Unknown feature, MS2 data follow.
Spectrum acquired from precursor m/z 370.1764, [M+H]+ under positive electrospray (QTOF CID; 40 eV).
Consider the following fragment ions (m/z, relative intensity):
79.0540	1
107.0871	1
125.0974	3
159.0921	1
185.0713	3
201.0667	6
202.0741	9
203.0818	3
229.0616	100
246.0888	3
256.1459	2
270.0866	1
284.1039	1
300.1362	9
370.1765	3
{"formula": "C20H23N3O4", "smiles": "Cc1c(C(=O)O)cnn1-c1ccc(C(=O)NC2C3CCOC3C2(C)C)cc1"}
